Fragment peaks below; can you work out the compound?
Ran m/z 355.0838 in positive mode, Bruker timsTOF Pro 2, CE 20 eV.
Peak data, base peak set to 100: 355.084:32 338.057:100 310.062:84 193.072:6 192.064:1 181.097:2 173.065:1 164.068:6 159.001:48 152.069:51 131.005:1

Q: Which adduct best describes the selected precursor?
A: [M+H]+
Q: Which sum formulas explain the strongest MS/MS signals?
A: 338.057 C14H13ClF4NO2+; 310.062 C13H13ClF4NO+; 164.068 C7H9F3N+; 152.069 C6H9F3N+
Q: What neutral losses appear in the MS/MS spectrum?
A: H3N (ammonia) to 338.057, CH3NO (formamide (or NH3 + CO)) to 310.062
Q: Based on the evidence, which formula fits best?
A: C14H15ClF4N2O2
Q: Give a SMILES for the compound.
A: NC1CCC(C(F)(F)F)N(C(=O)COc2ccc(F)cc2Cl)C1
Q: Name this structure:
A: 1-[5-amino-2-(trifluoromethyl)piperidin-1-yl]-2-(2-chloro-4-fluorophenoxy)ethan-1-one
